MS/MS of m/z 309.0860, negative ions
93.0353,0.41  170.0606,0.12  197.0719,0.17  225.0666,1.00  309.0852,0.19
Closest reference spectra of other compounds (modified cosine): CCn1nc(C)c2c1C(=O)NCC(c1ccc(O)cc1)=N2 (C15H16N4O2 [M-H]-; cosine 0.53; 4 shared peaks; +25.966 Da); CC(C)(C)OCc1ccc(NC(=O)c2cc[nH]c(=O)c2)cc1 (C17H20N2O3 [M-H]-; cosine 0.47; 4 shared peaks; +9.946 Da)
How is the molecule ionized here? [M-H]-
Formula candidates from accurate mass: C11H19ClN2O6 (+0.4 ppm), C10H19N2O7P (+0.9 ppm), C15H13F3N2O2 (+1.2 ppm), C14H18ClF3O2 (-4.7 ppm); 60 CHNOPSFCl formulas within 10 ppm
Candidate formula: C15H13F3N2O2
Suggested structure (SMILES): O=C(CC(F)(F)F)NCc1ccc(Oc2ccccc2)nc1
Instrument: Bruker timsTOF Pro 2
CE: 20/40/60 eV combined
Collision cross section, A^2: 174.0
